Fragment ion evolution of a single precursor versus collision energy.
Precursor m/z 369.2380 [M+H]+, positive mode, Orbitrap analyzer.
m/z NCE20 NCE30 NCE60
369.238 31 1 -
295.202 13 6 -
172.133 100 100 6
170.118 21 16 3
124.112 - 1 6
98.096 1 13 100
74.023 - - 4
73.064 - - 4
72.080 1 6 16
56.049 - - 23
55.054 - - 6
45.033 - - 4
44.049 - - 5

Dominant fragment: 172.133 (C9H18NO2+) at low energy, 98.096 (C6H12N+) at high energy.
Neutral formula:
C19H32N2O5
Chemical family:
Organic acids and derivatives > Carboxylic acids and derivatives > Amino acids, peptides, and analogues
2D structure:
CCCC(NC(C)C(=O)N1C(C(=O)O)CC2CCCCC21)C(=O)OCC
Record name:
Perindopril
